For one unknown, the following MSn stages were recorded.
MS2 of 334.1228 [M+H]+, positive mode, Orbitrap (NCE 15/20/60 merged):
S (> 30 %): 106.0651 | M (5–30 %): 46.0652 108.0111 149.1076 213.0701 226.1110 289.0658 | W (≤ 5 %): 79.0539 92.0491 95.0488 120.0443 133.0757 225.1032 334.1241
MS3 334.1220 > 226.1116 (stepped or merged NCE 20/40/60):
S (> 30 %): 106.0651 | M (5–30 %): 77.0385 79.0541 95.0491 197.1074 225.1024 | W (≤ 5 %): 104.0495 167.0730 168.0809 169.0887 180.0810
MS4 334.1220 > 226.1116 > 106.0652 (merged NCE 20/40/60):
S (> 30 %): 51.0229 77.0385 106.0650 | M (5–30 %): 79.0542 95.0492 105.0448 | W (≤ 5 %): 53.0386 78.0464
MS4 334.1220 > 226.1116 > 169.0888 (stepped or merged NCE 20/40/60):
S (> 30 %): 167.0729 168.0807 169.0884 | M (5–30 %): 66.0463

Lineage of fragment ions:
C16H20N3O3S+ -(C2H6NO2S)-> C14H14N2O+ -(C7H6NO)-> C7H8N+
C16H20N3O3S+ -(C2H6NO2S)-> C14H14N2O+ -(C2H3NO)-> C12H11N+
1. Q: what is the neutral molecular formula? C16H19N3O3S
2. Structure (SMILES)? CN(C)S(=O)(=O)N(CC(=O)Nc1ccccc1)c1ccccc1
